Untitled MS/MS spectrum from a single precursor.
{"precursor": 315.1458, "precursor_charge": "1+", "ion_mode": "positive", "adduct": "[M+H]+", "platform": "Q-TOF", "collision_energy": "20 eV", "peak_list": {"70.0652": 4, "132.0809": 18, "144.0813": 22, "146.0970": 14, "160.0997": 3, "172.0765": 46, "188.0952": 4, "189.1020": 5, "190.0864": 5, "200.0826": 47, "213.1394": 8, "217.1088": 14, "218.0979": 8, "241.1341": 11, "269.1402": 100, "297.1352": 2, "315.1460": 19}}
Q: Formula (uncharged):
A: C16H18N4O3
Q: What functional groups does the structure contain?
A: carboxylic acid, amide, benzene ring
Q: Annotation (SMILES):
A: Cc1ccc(-n2nnc(C(=O)NC(C(=O)O)C3CC3)c2C)cc1
